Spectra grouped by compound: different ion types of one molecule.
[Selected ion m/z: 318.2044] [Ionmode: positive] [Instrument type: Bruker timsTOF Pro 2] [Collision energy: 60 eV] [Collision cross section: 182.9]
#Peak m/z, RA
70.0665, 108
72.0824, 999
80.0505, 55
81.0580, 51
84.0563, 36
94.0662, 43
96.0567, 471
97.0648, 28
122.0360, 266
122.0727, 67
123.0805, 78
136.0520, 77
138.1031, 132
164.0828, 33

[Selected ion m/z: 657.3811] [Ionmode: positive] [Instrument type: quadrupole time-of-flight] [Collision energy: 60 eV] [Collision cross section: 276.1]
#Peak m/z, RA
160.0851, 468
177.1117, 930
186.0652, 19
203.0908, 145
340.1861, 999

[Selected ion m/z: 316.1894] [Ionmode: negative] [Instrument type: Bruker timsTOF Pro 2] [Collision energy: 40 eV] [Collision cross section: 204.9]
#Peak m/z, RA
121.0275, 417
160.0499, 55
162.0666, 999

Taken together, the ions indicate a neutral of 317.1971 from 318.2044 as [M+H]+, 317.1959 from 657.3811 as [2M+Na]+, 317.1967 from 316.1894 as [M-H]-.
Assigned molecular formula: C15H23N7O
What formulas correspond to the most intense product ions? from the [2M+Na]+ precursor, 340.1861 C15H23N7NaO+, 203.0908 C8H12N4NaO+, 177.1117 C7H14N4Na+, 160.0851 C7H11N3Na+
Annotation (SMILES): CC1CC1c1cc(NC(=O)Nc2ccn(CCN(C)C)n2)[nH]n1
